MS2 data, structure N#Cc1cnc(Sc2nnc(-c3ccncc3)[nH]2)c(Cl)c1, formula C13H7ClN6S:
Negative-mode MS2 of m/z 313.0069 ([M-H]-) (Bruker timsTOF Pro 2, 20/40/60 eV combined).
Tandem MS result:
141.020 | 17
148.009 | 24
164.030 | 4
168.964 | 6
191.038 | 10
200.004 | 6
218.046 | 5
244.054 | 5
250.019 | 5
276.021 | 16
277.030 | 59
313.006 | 100
CCS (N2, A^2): 237.1
